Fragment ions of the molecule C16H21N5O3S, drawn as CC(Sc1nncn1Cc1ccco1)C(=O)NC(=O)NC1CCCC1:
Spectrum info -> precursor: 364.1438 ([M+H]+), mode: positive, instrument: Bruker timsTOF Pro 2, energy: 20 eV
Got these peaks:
big peaks at m/z 279.0549 [C11H11N4O3S+] 81.0333 [C5H5O+].
mid-size peaks at m/z 281.0529 253.0758 [C10H13N4O2S+] 236.0488 [C10H10N3O2S+] 183.1131 [C9H15N2O2+].
small peaks at m/z 115.0504 [C4H7N2O2+] 86.0963 [C5H12N+].
CCS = 190.0
